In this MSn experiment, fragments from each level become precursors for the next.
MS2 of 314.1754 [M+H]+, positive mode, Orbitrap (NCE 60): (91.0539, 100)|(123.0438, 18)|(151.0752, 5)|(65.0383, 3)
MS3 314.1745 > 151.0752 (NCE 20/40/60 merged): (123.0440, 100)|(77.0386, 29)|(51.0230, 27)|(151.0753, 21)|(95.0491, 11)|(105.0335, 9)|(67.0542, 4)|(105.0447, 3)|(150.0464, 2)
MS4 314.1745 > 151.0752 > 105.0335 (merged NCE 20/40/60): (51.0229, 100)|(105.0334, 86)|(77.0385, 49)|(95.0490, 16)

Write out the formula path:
C19H24NO3+ -(C10H13NO)-> C9H11O2+ -(C2H6O)-> C7H5O+
{"formula": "C19H23NO3", "smiles": "CCOc1ccc(CC(=O)NCc2ccccc2)cc1OCC"}
